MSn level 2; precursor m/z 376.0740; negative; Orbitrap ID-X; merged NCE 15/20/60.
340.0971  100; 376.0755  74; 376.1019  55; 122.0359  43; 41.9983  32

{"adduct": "[M+Cl]-", "formula": "C17H16ClN5O", "fragments": "340.0971 C17H15ClN5O-; 41.9983 CNO-", "groups": "amide, benzene ring, pyrimidine, aryl chloride", "smiles": "O=C(NCCNc1cc(-n2cccc2)ncn1)c1ccccc1Cl"}
